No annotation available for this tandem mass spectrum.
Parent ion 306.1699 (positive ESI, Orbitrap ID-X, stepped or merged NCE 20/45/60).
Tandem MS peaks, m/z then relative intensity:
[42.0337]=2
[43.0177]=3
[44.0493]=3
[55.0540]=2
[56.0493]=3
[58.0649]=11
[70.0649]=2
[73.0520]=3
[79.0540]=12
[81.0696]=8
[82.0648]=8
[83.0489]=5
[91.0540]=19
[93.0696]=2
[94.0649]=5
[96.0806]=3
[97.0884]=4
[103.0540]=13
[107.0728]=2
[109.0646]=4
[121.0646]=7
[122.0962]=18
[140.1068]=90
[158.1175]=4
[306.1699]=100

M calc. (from [M+H]+): 306.1699 - 1.0073 = 305.1626 Da
11 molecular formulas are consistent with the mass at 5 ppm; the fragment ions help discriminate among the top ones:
C17H23NO4 -0.3 ppm, 100%
C10H23N7O2S -2.5 ppm, 94%
C11H24N5O3P +3.1 ppm, 94%
C10H20FN7O3 +4.8 ppm, 94%
On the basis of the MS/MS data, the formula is C17H23NO4 (-0.3 ppm; 7 rings and double bonds).
Taking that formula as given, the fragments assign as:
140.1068 C8H14NO+, loss of C9H10O3
122.0962 C8H12N+, loss of C9H12O4
121.0646 C8H9O+, loss of C9H15NO3
103.0540 C8H7+, loss of C9H17NO4
91.0540 C7H7+, loss of C10H17NO4; benzyl/tropylium
82.0648 C5H8N+, loss of C12H16O4
81.0696 C6H9+, loss of C11H15NO4
79.0540 C6H7+, loss of C11H17NO4
58.0649 C3H8N+, loss of C14H16O4
NP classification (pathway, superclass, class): Alkaloids > Ornithine alkaloids
The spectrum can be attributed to anisodamine, C17H23NO4, CN1C2CC(OC(=O)C(CO)c3ccccc3)CC1C(O)C2.
